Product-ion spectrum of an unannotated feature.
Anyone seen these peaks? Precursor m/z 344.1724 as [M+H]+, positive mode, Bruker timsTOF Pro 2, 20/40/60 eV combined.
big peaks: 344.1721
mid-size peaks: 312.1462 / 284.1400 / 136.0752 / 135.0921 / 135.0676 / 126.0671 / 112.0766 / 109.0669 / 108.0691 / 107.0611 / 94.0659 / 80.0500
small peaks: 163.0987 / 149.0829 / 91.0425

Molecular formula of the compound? C17H21N5O3. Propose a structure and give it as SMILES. c1cc(OCCN2CC(OC)C(c3c[nH]nn3)C2)c(OC)cc1C#N. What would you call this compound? 3-methoxy-4-{2-[(3S,4S)-3-methoxy-4-(1H-1,2,3-triazol-4-yl)pyrrolidin-1-yl]ethoxy}benzonitrile.
